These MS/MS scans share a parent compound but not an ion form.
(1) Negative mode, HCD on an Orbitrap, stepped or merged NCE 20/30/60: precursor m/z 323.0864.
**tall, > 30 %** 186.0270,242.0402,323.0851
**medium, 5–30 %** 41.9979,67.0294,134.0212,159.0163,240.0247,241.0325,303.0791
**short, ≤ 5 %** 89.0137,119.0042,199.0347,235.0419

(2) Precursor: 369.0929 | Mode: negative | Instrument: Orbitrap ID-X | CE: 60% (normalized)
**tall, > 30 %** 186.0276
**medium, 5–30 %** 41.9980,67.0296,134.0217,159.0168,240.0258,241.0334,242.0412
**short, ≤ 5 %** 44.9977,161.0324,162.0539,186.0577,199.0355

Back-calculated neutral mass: 324.0937 from 323.0864 as [M-H]-, 324.0947 from 369.0929 as [M+HCOO]-.
1. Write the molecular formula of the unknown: C13H11F3N6O
2. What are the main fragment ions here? from the [M-H]- precursor, 303.0791 C13H9F2N6O-; 186.0270 C7H3F3N3-; 89.0137 C5HN2-; 67.0294 C3H3N2-; 41.9979 CNO-
3. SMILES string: O=C(Cn1ccnc1)NCc1nnc2cc(C(F)(F)F)ccn12
